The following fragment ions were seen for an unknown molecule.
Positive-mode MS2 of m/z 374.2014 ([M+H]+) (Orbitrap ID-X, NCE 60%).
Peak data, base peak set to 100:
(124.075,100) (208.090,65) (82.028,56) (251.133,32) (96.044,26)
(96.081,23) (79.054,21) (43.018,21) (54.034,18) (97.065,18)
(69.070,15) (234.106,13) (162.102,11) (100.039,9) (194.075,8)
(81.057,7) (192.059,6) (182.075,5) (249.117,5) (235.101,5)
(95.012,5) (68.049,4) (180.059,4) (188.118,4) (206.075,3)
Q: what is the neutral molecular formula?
C19H27N5OS
Can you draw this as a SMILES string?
CSc1nc(C2CC2)cc(N2CCN(Cc3ncoc3C(C)C)CC2)n1
